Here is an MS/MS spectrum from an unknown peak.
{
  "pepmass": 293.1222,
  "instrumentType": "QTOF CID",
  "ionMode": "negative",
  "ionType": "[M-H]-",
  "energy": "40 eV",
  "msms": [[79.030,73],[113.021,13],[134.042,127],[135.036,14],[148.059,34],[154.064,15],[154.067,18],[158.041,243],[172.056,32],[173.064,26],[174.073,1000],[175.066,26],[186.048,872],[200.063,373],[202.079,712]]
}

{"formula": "C14H16F2N4O", "smiles": "CCNC(=O)Nc1c(C)cnn1Cc1cc(F)ccc1F"}
